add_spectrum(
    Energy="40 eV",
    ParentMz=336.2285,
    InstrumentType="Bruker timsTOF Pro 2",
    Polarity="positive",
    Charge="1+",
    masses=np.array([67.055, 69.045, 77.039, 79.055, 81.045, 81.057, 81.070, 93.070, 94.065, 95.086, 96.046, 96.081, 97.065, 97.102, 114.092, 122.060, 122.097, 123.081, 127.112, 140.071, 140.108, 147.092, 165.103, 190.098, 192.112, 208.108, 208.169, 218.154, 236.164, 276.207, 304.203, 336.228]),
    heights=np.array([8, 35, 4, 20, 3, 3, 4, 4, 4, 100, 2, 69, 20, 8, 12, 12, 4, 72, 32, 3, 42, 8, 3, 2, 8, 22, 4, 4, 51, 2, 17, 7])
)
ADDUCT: [M+H]+
NEUTRAL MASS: 335.2209
FORMULA: C18H29N3O3
RDBE: 6
SMILES: COC1(C(=O)NC2CC(Cn3ccnc3)CC2O)CCCCCC1
